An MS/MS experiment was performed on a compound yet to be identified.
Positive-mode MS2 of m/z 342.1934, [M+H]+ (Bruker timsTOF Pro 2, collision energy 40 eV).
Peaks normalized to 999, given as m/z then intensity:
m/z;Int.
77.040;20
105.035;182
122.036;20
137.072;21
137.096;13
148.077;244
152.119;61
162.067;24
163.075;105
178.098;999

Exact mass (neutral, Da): 341.1852. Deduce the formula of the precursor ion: C18H24N5O2+. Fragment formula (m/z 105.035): C7H5O+. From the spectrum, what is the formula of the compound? C18H23N5O2. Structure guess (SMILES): CC(C)(C)c1ncc(NC(=O)NCCNC(=O)c2ccccc2)cn1.
